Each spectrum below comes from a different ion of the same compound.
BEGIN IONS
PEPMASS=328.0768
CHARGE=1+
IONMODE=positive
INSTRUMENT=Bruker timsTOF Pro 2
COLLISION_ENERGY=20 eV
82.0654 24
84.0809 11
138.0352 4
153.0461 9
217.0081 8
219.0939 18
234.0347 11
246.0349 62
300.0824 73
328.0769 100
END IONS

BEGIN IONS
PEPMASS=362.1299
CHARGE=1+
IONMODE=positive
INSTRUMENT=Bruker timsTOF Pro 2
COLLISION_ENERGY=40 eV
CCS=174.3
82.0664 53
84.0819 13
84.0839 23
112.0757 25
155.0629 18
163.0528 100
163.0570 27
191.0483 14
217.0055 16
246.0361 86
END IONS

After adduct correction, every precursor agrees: 344.0961 from 328.0768 as [M+H-NH3]+; 344.0961 from 362.1299 as [M+NH4]+.
Question: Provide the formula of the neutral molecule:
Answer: C13H17FN4O4S
Question: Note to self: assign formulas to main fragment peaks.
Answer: from the [M+H-NH3]+ precursor, 300.0824 C12H15FN3O3S+; 219.0939 C12H12FN2O+; 153.0461 C7H6FN2O+; 84.0809 C5H10N+; 82.0654 C5H8N+
Question: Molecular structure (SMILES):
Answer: NC(=O)c1cc(NC(=O)C2CCN(S(N)(=O)=O)CC2)ccc1F
